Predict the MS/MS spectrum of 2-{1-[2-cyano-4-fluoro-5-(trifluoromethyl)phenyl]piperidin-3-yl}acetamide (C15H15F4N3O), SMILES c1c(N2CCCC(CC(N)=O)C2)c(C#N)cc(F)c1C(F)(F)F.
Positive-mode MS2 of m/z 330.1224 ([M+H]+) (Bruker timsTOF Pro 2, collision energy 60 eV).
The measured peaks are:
MAJOR: 190.0278 198.0692 199.0759 215.0245 217.0390 231.0544 253.0505 255.0546 267.0586 268.0654 269.0707 283.0859. MODERATE: 188.0126 200.0764 243.0554 266.0593.
